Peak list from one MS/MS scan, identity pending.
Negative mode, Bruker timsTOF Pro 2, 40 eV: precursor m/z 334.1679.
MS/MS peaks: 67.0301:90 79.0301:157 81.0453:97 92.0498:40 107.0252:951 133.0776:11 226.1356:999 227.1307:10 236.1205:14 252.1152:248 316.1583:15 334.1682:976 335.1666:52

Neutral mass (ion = [M-H]-): 334.1679 + 1.0073 = 335.1752 Da.
10 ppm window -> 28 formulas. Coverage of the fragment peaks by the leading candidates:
C19H21N5O +1.7 ppm, 98%
C16H22FN5O2 -1.7 ppm, 98%
C17H26N3O2P -3.2 ppm, 98%
Candidate C19H21N5O preferred (+1.7 ppm, RDBE 12); candidates such as C16H22FN5O2 achieve the same coverage only with more heteroatom kinds.
Top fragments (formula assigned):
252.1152 C15H14N3O-, loss of C4H6N2
226.1356 C14H16N3-, loss of C5H4N2O
107.0252 C5H3N2O-, loss of C14H17N3
81.0453 C4H5N2-, loss of C15H15N3O
79.0301 C4H3N2-, loss of C15H17N3O
67.0301 C3H3N2-, loss of C16H17N3O
Fragment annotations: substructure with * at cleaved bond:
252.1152 *C(=O)Nc1cc(C2CCCC2)nn1-c1ccccc1
226.1356 *Nc1cc(C2CCCC2)nn1-c1ccccc1
107.0252 *C(=O)Cn1ccnc1
81.0453 *Cn1ccnc1
ID: O=C(Cn1ccnc1)Nc1cc(C2CCCC2)nn1-c1ccccc1  FORMULA: C19H21N5O
